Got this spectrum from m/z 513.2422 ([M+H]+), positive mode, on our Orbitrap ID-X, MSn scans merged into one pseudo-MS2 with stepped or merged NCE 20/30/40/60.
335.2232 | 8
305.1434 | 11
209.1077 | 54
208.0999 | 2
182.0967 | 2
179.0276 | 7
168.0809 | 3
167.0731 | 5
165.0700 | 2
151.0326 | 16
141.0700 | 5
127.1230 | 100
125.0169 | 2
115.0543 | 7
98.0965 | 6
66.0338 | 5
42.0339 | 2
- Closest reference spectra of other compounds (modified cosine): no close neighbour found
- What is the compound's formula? C29H32N6OS
- Structural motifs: amide; tertiary amine; benzene ring; piperidine; imidazole; thiazole; pyrimidine
- Structure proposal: c1c(CC(=O)N2CCC3(CC2)CN(C2CCc4cc(-c5cc(C)ncn5)ccc42)C3)nc2sc(C)cn12
